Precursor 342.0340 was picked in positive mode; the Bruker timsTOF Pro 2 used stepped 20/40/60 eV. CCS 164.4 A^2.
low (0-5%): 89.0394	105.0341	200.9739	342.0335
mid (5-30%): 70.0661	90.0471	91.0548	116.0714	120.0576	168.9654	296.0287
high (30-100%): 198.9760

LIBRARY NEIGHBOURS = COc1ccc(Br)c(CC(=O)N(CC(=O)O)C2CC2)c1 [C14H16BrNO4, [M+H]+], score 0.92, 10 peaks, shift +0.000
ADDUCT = [M+H]+
FORMULA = C14H16BrNO4
FRAGMENTS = 296.0287 C13H15BrNO2+, 198.9760 C8H8BrO+, 116.0714 C5H10NO2+
NEUTRAL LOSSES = CH2O2 (formic acid (or H2O + CO)) to 296.0287
GROUPS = carboxylic acid; amide; methoxy; benzene ring; aryl bromide
SMILES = COc1ccc(Br)c(CC(=O)NC2(C(=O)O)CCC2)c1
